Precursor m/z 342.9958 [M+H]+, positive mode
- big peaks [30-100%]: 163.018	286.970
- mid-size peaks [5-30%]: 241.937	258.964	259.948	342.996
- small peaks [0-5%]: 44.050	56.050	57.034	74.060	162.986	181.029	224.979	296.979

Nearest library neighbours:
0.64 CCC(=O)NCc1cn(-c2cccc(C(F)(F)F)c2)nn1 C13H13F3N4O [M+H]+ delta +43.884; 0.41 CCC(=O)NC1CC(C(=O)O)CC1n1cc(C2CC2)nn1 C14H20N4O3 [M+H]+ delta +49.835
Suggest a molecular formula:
C12H12BrClN4O
Precursor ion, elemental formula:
C12H13BrClN4O+
Mass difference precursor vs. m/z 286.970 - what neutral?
C3H4O
2D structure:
CCC(=O)NCc1cn(-c2ccc(Br)cc2Cl)nn1
MS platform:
Orbitrap ID-X
Collision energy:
NCE 20
